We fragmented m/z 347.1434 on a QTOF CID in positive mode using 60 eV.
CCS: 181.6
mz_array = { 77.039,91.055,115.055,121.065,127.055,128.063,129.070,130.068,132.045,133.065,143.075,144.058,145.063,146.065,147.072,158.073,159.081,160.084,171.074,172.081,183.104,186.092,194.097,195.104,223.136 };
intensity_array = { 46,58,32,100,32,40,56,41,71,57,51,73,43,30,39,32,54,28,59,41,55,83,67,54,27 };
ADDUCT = [M+H]+
FRAGMENTS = 144.058 C10H8O+, 133.065 C9H9O+, 129.070 C10H9+, 121.065 C8H9O+, 91.055 C7H7+
DIAGNOSTIC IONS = 77.039 = phenyl
FORMULA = C18H22N2O3S
SMILES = COc1ccc(C2(c3nc(CS(C)=O)no3)CC3(CCC3)C2)cc1
NAME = 3-(methanesulfinylmethyl)-5-[2-(4-methoxyphenyl)spiro[3.3]heptan-2-yl]-1,2,4-oxadiazole
